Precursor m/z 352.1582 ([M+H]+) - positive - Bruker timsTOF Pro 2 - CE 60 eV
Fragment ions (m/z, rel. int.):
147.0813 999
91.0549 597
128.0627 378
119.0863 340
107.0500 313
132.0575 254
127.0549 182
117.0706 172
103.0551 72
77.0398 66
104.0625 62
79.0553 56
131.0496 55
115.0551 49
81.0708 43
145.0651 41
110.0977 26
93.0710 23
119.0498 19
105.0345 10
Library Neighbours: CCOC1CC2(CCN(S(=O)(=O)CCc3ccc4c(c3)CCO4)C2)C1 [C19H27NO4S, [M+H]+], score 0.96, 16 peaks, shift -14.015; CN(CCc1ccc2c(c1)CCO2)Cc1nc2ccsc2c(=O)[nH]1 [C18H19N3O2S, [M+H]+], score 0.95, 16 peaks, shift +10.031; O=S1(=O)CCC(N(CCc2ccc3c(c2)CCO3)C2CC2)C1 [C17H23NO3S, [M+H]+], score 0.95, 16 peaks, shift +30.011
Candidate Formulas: C18H25NO4S (+1.4 ppm), C12H26N5O3PS (+4.3 ppm), C11H22FN7O3S (+5.8 ppm); 52 CHNOPSFCl formulas within 10 ppm
Formula: C18H25NO4S
Diagnostic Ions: 107.0500 = hydroxybenzyl; 91.0549 = benzyl/tropylium; 77.0398 = phenyl
Groups: sulfonamide, benzene ring
Smiles: O=S(=O)(CCc1ccc2c(c1)CCO2)N1CCOCC2(CCC2)C1
